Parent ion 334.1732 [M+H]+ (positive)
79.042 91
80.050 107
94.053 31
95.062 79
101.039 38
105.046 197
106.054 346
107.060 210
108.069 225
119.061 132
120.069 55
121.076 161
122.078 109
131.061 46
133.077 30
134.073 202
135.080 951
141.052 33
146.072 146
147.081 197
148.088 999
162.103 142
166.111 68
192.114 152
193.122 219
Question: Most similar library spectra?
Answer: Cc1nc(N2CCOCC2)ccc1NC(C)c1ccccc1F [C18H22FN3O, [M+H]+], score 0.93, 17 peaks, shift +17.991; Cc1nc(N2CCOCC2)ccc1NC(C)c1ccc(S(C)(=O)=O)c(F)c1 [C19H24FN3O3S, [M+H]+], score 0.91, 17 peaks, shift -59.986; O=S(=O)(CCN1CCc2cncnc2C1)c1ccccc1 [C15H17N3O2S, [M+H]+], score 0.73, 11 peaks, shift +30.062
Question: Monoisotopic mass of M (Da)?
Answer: 333.1653
Question: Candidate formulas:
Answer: C15H22F3N3O2 (-1.5 ppm), C18H21F2N3O (+2.0 ppm), C13H27F3NO3P (-6.4 ppm), C8H25ClFN9S (+9.9 ppm); 33 CHNOPSFCl formulas within 10 ppm
Question: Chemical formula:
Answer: C18H21F2N3O
Question: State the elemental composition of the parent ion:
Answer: C18H22F2N3O+
Question: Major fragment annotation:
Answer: 193.122 C10H15N3O+; 121.076 C7H9N2+; 107.060 C6H7N2+
Question: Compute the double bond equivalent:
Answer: 9
Question: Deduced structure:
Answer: N1(c2ccc(NC(C)c3cc(F)cc(F)c3)c(C)n2)CCOCC1
Question: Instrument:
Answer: Bruker timsTOF Pro 2
Question: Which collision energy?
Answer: 60 eV
Question: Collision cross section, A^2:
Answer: 184.7
